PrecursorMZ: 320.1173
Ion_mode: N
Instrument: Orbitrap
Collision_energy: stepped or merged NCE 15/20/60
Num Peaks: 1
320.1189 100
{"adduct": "[M+Cl]-", "formula": "C16H19N3O2", "rdbe": "9"}
